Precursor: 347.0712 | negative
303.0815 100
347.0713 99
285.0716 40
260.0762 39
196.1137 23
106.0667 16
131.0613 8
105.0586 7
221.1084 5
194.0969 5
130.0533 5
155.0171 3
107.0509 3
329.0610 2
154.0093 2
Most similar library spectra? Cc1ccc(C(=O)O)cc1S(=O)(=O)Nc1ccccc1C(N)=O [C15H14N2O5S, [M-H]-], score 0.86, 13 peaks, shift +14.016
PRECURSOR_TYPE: [M-H]-
Formula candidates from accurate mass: C16H16N2O5S (+1.4 ppm), C14H13ClF4N4 (+5.7 ppm), C12H10ClFN10 (+6.4 ppm), C12H7F3N10 (-6.5 ppm), C12H18ClN4O4P (+8.8 ppm); 114 CHNOPSFCl formulas within 10 ppm
Predicted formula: C16H16N2O5S
Which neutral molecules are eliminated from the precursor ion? CO2 (carbon dioxide) to 303.0815
Groups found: carboxylic acid, amide, aniline nitrogen, sulfonamide, benzene ring
Putative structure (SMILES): Cc1cc(S(=O)(=O)Nc2cccc(C)c2C(N)=O)ccc1C(=O)O
MS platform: Bruker timsTOF Pro 2
Energy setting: 20/40/60 eV combined
CCS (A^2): 168.3
